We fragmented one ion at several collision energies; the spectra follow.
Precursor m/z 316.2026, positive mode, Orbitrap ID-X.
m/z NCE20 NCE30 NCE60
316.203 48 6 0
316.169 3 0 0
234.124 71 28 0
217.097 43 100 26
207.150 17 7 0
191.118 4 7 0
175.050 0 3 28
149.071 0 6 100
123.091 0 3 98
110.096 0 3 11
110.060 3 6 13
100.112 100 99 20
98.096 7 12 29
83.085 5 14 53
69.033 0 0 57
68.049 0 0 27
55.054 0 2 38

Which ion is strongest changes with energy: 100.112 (C6H14N+) at the low end, 149.071 (C8H9N2O+) at the high end.
{"adduct": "[M+H]+", "fragments": "234.124 C12H16N3O2+, 217.097 C12H13N2O2+, 175.050 C9H7N2O2+, 149.071 C8H9N2O+, 123.091 C7H11N2+, 110.096 C7H12N+, 110.060 C6H8NO+, 100.112 C6H14N+", "formula": "C18H25N3O2", "smiles": "Cc1ccc(NC(=O)NC2CCCCC2)cc1NC(=O)C1CC1", "name": "N-(5-{[(cyclohexylamino)carbonyl]amino}-2-methylphenyl)cyclopropanecarboxamide"}
